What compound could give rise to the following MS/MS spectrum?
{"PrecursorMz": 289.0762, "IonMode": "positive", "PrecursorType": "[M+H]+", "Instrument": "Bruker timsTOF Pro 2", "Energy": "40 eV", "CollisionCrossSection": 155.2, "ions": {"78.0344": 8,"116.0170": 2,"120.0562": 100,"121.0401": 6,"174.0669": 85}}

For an [M+H]+ ion, the uncharged species has mass 289.0762 - 1.0073 = 288.0689 Da.
formula_candidates=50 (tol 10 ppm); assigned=C13H12N4O2S; error=+2.9 ppm; rdbe=10
Taking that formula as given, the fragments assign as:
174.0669 C9H8N3O+, loss of C4H5NOS
120.0562 C6H6N3+, loss of C7H7NO2S
78.0344 C5H4N+, loss of C8H9N3O2S
Our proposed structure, Cc1csc(=O)n1CCc1nc(-c2ccccn2)no1, matches the formula C13H12N4O2S.
